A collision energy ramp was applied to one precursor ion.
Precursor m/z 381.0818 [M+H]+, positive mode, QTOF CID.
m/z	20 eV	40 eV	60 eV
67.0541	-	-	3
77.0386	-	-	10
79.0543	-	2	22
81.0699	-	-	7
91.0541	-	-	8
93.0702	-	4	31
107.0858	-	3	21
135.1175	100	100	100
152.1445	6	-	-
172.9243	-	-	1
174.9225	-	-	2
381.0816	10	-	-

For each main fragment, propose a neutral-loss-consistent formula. 135.1175 C10H15+; 107.0858 C8H11+; 93.0702 C7H9+; 79.0543 C6H7+
MolecularFormula: C17H21BrN2O3
Proposed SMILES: O=C(CNC(=O)c1ccc(Br)o1)NC12CC3CC(CC(C3)C1)C2
